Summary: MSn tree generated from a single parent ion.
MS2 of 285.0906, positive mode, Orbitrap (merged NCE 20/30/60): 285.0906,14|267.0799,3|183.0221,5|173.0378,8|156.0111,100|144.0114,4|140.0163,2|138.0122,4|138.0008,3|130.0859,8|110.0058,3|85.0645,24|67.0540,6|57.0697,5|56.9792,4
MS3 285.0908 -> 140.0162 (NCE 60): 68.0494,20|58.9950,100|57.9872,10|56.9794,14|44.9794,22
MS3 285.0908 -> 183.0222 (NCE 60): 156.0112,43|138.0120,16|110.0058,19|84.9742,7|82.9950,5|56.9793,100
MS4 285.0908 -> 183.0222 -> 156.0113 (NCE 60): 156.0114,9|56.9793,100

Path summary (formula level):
C12H17N2O4S+ -(C6H11NO3)-> C6H6NOS+
C12H17N2O4S+ -(C5H10O2)-> C7H7N2O2S+ -(CHN)-> C6H6NO2S+
- So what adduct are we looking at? [M+H]+
- Which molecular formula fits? C12H16N2O4S
- Canonical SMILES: O=C(O)c1csc(CCNC(=O)C2CCCCO2)n1
